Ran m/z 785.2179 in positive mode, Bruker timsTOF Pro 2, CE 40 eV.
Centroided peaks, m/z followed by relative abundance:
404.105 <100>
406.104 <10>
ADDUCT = [2M+Na]+
FORMULA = C20H19N3O3S
RDBE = 13
